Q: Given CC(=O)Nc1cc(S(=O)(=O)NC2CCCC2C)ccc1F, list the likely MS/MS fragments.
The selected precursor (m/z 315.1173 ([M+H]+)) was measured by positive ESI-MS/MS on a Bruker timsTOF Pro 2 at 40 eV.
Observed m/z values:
81.070[4%]
110.040[100%]
111.026[10%]
112.057[7%]
152.052[33%]
216.012[4%]
